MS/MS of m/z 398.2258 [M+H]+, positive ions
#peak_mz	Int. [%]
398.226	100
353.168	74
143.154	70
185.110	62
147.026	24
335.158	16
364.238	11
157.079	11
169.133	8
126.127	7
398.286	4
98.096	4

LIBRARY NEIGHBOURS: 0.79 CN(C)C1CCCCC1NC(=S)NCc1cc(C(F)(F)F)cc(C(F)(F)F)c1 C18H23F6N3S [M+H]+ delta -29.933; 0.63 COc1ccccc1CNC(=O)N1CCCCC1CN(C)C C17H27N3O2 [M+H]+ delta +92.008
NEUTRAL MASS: 397.2188
FORMULA: C23H31N3OS
NEUTRAL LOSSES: C2H7N (dimethylamine or ethylamine) to 353.168
SMILES: CN(C)C1CCCCC1NC(=S)NC(c1ccccc1)C(O)c1ccccc1
INSTRUMENT: Orbitrap ID-X
COLLISION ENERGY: 20% (normalized)
